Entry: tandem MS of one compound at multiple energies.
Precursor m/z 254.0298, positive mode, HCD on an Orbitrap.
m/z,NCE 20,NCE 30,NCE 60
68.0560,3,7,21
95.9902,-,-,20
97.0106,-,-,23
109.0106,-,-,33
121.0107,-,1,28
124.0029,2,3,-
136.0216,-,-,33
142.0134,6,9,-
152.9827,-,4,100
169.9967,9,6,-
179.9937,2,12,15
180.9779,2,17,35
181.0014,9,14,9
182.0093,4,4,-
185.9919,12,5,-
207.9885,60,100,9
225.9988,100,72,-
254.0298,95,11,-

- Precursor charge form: [M+H]+
- Peak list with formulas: 225.9988 C9H8NO2S2+, 207.9885 C9H6NOS2+, 181.0014 C8H7NS2+, 180.9779 C8H5OS2+, 179.9937 C8H6NS2+, 136.0216 C7H6NS+, 121.0107 C7H5S+, 109.0106 C6H5S+
- Which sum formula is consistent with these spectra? C11H11NO2S2
- SMILES: CCOC(=O)c1c(-c2cccs2)csc1N
